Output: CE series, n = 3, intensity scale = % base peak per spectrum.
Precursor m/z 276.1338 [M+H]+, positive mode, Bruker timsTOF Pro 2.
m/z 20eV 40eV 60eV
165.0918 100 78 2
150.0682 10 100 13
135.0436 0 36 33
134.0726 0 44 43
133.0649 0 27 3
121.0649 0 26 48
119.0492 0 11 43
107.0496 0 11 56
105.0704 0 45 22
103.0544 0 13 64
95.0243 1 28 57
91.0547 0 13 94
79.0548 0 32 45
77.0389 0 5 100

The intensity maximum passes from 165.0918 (C10H13O2+) at low energy to 77.0389 (C6H5+) at high energy.
Q: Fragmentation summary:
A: 165.0918 C10H13O2+, 135.0436 C8H7O2+, 133.0649 C9H9O+, 121.0649 C8H9O+, 119.0492 C8H7O+, 107.0496 C7H7O+, 105.0704 C8H9+, 103.0544 C8H7+
Q: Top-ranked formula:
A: C14H17N3O3
Q: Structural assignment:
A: COc1ccc(CCNC(=O)c2cc[nH]n2)cc1OC
Q: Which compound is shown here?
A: N-[2-(3,4-dimethoxyphenyl)ethyl]-1H-pyrazole-3-carboxamide
